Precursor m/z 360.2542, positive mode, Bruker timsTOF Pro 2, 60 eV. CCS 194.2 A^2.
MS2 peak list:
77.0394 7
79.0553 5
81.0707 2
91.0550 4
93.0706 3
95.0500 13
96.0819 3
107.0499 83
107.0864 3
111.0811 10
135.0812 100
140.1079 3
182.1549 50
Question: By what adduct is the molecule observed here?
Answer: [M+H]+
Question: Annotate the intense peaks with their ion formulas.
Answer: 182.1549 C11H20NO+, 135.0812 C9H11O+, 111.0811 C7H11O+, 107.0499 C7H7O+, 95.0500 C6H7O+, 91.0550 C7H7+, 79.0553 C6H7+, 77.0394 C6H5+
Question: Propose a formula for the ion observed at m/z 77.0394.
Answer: C6H5+
Question: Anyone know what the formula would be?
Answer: C22H33NO3
Question: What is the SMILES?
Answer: CC(C)COc1ccc(C(C)(C)C(=O)N2CCC3(CCCOC3)C2)cc1
Question: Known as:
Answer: 2-methyl-2-[4-(2-methylpropoxy)phenyl]-1-{7-oxa-2-azaspiro[4.5]decan-2-yl}propan-1-one
